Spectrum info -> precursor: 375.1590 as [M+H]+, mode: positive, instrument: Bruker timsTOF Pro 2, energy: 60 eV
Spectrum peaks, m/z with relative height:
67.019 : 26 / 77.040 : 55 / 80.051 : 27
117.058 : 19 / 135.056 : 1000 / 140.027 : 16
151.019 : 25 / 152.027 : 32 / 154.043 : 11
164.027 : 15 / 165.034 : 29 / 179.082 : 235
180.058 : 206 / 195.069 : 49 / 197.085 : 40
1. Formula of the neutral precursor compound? C19H23ClN4O2
2. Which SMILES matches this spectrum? CC1Cc2c(C(=O)N3CCC(c4ccc(Cl)cn4)CC3)n[nH]c2C(C)O1
